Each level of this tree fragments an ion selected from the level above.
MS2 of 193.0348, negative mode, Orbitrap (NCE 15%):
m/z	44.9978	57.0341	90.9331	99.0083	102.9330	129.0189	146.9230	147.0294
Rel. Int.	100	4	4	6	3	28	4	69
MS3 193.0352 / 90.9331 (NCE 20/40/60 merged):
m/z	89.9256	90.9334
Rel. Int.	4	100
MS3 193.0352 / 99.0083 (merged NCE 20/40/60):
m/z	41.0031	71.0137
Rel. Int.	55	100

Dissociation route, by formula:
C6H9O7-, minus C2H6O4 gives C4H3O3-
ADDUCT: [M+HCOO]-
FORMULA: C5H8O5
NP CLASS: Carbohydrates / Saccharides / Monosaccharides
SMILES: O=C1OC(CO)C(O)C1O
NAME: D-Ribono-1,4-lactone
REPORTED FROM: Austrocedrus chilensis
